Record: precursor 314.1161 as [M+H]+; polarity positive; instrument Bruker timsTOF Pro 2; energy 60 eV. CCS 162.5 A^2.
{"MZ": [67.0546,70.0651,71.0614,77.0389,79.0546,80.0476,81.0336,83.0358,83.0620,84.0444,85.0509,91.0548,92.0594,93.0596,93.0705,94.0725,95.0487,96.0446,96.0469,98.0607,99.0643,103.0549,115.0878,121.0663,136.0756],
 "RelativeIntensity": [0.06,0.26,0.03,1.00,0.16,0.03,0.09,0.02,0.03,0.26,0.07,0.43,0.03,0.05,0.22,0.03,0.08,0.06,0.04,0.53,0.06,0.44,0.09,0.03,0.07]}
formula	C13H19N3O4S
groups	lactam; sulfonamide; pyrrolidine; furan
smiles	O=C1CCC(CNS(=O)(=O)N2CCCC2c2ccco2)N1
